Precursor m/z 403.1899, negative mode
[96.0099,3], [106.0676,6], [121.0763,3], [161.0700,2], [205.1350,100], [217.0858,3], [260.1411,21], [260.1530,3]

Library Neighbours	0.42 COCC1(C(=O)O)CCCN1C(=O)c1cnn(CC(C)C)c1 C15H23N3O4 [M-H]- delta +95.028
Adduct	[M+Cl]-
Formula	C21H28N4O2
Smiles	O=C(Cn1cnc2c1CCCC2)N(CCC)CC(=O)Nc1ccccc1C
Name	N-(2-methylphenyl)-2-[N-propyl-2-(4,5,6,7-tetrahydro-1H-1,3-benzodiazol-1-yl)acetamido]acetamide
Instrument	Bruker timsTOF Pro 2
Collision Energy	40 eV
Ccs	205.6
